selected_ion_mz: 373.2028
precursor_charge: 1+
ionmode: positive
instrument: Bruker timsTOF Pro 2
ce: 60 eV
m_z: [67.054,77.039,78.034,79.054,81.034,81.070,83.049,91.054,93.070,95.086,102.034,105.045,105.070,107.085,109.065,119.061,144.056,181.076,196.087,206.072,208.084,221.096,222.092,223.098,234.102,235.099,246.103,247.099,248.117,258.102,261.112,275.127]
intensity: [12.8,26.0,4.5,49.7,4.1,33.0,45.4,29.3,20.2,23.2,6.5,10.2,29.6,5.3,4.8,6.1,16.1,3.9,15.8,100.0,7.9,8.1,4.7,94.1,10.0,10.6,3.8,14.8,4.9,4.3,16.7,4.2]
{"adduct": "[M+H]+", "formula": "C23H24N4O", "smiles": "c1cncc(-c2nc(NC3C4CCOC4C34CCCC4)c3ccccc3n2)c1"}
